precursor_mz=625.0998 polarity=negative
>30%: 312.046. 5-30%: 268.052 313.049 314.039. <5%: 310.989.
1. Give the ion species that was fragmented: [2M-H]-
2. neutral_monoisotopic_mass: 313.0533
3. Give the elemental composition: C12H12FN3O4S
4. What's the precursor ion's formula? C24H23F2N6O8S2-
5. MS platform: Bruker timsTOF Pro 2
6. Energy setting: 20 eV
7. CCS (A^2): 239.8
